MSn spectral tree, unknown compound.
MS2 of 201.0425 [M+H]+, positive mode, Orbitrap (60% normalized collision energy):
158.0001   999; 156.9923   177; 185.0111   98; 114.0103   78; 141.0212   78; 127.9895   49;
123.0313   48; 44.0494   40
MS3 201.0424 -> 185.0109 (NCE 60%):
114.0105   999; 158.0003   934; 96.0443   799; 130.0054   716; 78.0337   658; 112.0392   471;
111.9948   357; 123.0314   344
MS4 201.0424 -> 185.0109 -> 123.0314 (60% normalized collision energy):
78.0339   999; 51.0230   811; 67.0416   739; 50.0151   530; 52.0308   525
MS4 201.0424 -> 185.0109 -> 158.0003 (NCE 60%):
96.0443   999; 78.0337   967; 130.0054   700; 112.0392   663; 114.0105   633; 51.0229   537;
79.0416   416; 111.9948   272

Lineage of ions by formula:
C8H10ClN2O2+ -(CH4)-> C7H6ClN2O2+ -(CHClN)-> C6H5NO2+
C8H10ClN2O2+ -(CH4)-> C7H6ClN2O2+ -(CHN)-> C6H5ClNO2+
Q: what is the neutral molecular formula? C8H9ClN2O2
Propose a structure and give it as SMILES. CN(C)c1ncc(C(=O)O)cc1Cl
